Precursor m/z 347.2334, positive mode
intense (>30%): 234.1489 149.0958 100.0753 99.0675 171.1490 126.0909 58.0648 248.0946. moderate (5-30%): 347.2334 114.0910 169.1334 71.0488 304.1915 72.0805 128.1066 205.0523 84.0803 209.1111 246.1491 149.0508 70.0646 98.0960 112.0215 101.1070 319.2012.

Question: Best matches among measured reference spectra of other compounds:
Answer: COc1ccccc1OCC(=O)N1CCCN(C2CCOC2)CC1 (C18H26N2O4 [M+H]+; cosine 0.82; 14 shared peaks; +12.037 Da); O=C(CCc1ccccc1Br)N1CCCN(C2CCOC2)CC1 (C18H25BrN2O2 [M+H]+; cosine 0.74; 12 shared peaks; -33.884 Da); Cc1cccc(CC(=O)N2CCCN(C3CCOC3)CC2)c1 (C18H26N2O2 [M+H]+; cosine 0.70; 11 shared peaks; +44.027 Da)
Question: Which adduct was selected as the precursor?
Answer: [M+H]+
Question: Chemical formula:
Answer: C20H30N2O3
Question: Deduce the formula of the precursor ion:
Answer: C20H31N2O3+
Question: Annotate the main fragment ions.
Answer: 234.1489 C14H20NO2+, 171.1490 C9H19N2O+, 149.0958 C10H13O+, 126.0909 C7H12NO+, 114.0910 C6H12NO+, 100.0753 C5H10NO+, 99.0675 C5H9NO+, 58.0648 C3H8N+
Question: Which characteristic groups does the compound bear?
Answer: amide, tertiary amine, benzene ring
Question: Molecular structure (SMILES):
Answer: CC(C)c1ccc(OCC(=O)N2CCCN(C3CCOC3)CC2)cc1
Question: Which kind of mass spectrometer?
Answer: Orbitrap ID-X
Question: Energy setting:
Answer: NCE 45
